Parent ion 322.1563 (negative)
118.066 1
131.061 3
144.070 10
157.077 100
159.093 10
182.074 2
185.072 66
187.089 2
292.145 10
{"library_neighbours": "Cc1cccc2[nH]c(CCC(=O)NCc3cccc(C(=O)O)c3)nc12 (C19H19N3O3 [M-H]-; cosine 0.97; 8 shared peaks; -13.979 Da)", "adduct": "[M-H]-", "formula": "C19H21N3O2", "smiles": "Cc1cccc2[nH]c(CCC(=O)NC(CO)c3ccccc3)nc12", "instrument": "Bruker timsTOF Pro 2", "collision_energy": "40 eV", "ccs": "199.8"}
